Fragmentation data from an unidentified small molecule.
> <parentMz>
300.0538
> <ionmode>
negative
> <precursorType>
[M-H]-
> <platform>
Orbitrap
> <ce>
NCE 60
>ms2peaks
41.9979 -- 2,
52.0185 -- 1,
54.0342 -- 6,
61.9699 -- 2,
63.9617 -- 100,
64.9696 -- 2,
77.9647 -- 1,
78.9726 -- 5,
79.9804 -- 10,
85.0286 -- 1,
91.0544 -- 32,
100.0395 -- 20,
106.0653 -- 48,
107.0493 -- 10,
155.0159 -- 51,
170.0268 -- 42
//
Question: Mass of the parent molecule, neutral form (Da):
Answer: 301.0620
Question: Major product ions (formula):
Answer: 170.0268 C7H8NO2S-; 155.0159 C7H7O2S-; 100.0395 C4H6NO2-; 91.0544 C7H7-; 63.9617 O2S-
Question: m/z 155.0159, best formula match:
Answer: C7H7O2S-
Question: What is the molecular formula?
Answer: C12H15NO6S
Question: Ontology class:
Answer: Amino acids, peptides, and analogues
Question: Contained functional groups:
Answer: carboxylic acid; sulfonamide; benzene ring
Question: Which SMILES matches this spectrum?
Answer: Cc1ccc(S(=O)(=O)NC(CCC(=O)O)C(=O)O)cc1
